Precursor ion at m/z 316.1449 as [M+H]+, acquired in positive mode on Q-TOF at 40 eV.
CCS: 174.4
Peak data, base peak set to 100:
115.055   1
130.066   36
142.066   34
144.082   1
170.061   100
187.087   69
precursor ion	C20H18N3O+
formula	C20H17N3O
rdbe	14
smiles	Cc1ccc2cnccc2c1C(=O)NCc1cc2ccccc2[nH]1
